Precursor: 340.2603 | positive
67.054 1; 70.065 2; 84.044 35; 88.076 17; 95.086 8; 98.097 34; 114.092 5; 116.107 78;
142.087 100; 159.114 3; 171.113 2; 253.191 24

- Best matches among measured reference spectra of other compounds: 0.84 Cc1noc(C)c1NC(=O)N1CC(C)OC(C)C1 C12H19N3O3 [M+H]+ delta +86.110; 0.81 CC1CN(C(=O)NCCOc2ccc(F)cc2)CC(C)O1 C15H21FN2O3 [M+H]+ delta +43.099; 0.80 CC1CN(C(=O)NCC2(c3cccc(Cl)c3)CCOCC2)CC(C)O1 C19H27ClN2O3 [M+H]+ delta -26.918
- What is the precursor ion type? [M+H]+
- Which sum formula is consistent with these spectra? C18H33N3O3
- Which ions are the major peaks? 253.191 C14H25N2O2+; 142.087 C7H12NO2+; 116.107 C6H14NO+; 98.097 C6H12N+; 84.044 C4H6NO+
- Candidate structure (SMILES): CC1CN(C(=O)NCC2(N3CCOCC3)CCCCC2)CC(C)O1
- Name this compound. (2R,6S)-2,6-dimethyl-N-{[1-(morpholin-4-yl)cyclohexyl]methyl}morpholine-4-carboxamide
- Instrument: Bruker timsTOF Pro 2
- Collision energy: 40 eV
- Collision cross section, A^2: 185.8
